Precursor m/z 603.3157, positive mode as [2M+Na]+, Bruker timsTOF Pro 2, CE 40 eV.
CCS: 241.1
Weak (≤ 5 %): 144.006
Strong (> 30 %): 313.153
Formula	C16H22N2O3
Fragments	313.153 C16H22N2NaO3+; 144.006 C6H3NNaO2+
Smiles	O=C(c1cccnc1O)N1CCC(OC2CCCC2)CC1
